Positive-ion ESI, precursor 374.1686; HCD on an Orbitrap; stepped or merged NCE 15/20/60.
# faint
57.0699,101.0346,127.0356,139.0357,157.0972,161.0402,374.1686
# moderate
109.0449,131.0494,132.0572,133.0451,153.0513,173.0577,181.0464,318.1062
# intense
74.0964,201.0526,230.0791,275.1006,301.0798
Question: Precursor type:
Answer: [M+H]+
Question: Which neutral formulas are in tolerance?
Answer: C17H22F3N3O3 (0.0 ppm), C12H28N3O8P (-0.2 ppm), C15H19N9O3 (+0.6 ppm), C22H25ClFNO (+1.2 ppm), C20H21F2N3O2 (+3.1 ppm); 41 CHNOPSFCl formulas within 5 ppm
Question: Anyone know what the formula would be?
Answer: C17H22F3N3O3
Question: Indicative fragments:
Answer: 57.0699 = butyl cation
Question: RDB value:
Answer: 7
Question: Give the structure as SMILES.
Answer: CC(C)(C)NC(=O)NC(=O)CNC1Cc2ccccc2OC1C(F)(F)F
